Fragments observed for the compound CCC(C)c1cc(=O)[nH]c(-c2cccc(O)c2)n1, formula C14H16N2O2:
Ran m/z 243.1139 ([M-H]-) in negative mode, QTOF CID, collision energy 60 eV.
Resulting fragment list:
213.066:9[C12H9N2O2-] 118.029:100[C7H4NO-] 90.034:8
